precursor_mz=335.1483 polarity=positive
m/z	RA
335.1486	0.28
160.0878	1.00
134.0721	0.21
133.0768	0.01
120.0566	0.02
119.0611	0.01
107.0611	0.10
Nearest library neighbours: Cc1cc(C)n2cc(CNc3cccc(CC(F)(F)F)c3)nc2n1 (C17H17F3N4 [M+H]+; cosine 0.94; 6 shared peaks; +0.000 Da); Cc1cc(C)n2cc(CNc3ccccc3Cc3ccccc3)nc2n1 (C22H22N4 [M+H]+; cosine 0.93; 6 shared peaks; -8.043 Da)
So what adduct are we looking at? [M+H]+
Formula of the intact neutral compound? C17H17F3N4
Parent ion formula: C17H18F3N4+
Top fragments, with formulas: 160.0878 C9H10N3+, 134.0721 C7H8N3+
Double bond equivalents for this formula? 10
Can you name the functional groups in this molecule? aniline nitrogen, benzene ring, imidazole, pyrimidine, trifluoromethyl
Tentative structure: Cc1cc(C)n2cc(CNc3ccccc3CC(F)(F)F)nc2n1
MS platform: Bruker timsTOF Pro 2
CE: 20/40/60 eV combined
Collision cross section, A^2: 173.3
